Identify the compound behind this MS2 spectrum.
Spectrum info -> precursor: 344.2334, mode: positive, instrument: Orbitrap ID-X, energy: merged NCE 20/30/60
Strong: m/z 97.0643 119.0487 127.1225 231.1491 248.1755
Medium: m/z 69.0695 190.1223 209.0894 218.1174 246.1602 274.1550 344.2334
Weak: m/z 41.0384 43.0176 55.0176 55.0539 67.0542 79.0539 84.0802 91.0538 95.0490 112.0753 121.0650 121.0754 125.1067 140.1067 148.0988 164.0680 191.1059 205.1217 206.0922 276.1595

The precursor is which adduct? [M+H]+. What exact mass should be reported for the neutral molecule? 343.2260. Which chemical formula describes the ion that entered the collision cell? C20H30N3O2+. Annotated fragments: 248.1755 C14H22N3O+, 231.1491 C14H19N2O+, 190.1223 C12H16NO+, 119.0487 C8H7O+, 97.0643 C6H9O+. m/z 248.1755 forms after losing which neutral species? C6H8O. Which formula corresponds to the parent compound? C20H29N3O2. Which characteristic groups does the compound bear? amide, piperidine, pyrimidine. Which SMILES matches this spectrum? CC1(C)CC1C(=O)N1CCC(c2nccc(C3CCOCC3)n2)CC1.
